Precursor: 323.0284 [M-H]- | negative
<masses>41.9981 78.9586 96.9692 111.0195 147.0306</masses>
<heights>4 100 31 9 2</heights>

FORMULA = C9H13N2O9P
DIAGNOSTIC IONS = 96.9692 = dihydrogen phosphate; 78.9586 = metaphosphate; 41.9981 = cyanate
CLASS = Pyrimidine ribonucleotides
SMILES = O=c1ccn(C2OC(COP(=O)(O)O)C(O)C2O)c(=O)[nH]1
NAME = Uridine 5'-monophosphate
REPORTED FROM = Homo sapiens, Caenorhabditis elegans, among others
INSTRUMENT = Orbitrap ID-X
COLLISION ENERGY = NCE 60
